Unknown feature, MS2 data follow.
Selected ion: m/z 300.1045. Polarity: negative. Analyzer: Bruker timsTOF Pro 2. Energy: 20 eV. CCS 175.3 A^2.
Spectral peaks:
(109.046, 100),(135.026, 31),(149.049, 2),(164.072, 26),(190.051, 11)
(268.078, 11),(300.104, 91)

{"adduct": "[M-H]-", "formula": "C17H16FNO3", "name": "methyl 3-[2-(4-fluorophenyl)acetamido]-4-methylbenzoate", "smiles": "Fc1ccc(CC(=O)Nc2cc(C(=O)OC)ccc2C)cc1"}
